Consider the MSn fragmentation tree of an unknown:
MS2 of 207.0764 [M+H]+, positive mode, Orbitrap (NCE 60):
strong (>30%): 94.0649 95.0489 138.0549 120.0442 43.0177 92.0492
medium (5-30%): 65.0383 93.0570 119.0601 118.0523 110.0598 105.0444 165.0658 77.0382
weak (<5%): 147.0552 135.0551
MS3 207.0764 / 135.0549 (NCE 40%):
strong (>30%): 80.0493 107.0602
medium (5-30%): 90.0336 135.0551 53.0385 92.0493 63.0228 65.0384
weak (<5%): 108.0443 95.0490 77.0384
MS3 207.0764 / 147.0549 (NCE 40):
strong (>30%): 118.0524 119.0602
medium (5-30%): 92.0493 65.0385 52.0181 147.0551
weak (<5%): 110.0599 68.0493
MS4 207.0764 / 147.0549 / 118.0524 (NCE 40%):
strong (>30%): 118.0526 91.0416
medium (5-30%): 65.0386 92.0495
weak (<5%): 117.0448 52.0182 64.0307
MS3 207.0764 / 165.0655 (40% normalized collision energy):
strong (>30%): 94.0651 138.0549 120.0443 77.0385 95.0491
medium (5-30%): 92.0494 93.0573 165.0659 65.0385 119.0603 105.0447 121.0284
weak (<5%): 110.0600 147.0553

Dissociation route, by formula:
C10H11N2O3+, minus C3H4O2 gives C7H7N2O+
C10H11N2O3+, minus C2H4O2 gives C8H7N2O+, minus CHO gives C7H6N2+
C10H11N2O3+, minus C2H2O gives C8H9N2O2+
1. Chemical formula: C10H10N2O3
2. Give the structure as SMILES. O=C1CCNc2ccc(C(=O)O)cc2N1
3. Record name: 4-oxo-2,3,4,5-tetrahydro-1H-1,5-benzodiazepine-7-carboxylic acid
